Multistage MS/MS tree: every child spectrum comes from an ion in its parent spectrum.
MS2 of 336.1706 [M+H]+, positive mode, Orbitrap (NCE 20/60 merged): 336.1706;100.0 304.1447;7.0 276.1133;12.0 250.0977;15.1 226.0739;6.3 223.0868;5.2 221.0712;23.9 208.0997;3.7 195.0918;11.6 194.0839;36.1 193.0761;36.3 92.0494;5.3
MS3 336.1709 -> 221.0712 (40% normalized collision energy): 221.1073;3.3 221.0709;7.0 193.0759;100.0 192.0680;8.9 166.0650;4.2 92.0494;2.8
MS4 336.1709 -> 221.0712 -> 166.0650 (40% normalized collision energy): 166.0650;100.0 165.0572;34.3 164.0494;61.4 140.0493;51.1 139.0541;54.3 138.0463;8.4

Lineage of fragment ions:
C20H22N3O2+ -(C6H13NO)-> C14H9N2O+ -(C2HNO)-> C12H8N+
Formula	C20H21N3O2
Smiles	c1ccc2ncn(-c3ccc(C(=O)N4CCCC(OC)C4)cc3)c2c1
